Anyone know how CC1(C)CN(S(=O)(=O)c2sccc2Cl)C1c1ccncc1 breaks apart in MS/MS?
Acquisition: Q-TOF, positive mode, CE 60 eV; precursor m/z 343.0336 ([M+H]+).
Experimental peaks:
79.042 100 C5H5N+
80.050 31 C5H6N+
93.058 17 C6H7N+
105.045 52 C6H5N2+
106.065 12
119.061 13 C7H7N2+
120.081 14 C8H10N+
134.097 18 C9H12N+
